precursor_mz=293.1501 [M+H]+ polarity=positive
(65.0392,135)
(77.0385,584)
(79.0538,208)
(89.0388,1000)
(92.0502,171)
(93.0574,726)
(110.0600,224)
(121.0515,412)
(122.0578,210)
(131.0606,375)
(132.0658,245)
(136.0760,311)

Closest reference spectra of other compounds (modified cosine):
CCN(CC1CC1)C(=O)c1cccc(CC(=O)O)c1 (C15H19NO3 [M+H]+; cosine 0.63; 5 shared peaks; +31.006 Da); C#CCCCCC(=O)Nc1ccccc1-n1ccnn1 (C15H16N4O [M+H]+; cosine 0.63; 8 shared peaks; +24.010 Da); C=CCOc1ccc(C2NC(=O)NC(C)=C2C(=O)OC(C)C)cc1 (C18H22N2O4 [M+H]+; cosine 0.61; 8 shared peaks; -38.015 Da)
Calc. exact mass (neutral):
292.1423
Possible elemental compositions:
C15H20N2O4 (+1.8 ppm), C13H22F2N2OS (+2.5 ppm), C15H21ClN4 (-9.1 ppm); 23 CHNOPSFCl formulas within 10 ppm
Give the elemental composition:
C15H20N2O4
Note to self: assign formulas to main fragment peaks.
110.0600 C6H8NO+; 89.0388 C7H5+; 79.0538 C6H7+; 77.0385 C6H5+
List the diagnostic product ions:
77.0385 = phenyl
What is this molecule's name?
{4-[(5-tert-butyl-1,2,4-oxadiazol-3-yl)methoxy]-3-methoxyphenyl}methanol
Structure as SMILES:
COc1cc(CO)ccc1OCc1noc(C(C)(C)C)n1
Which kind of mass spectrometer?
Bruker timsTOF Pro 2
Which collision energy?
60 eV
CCS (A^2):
172.7
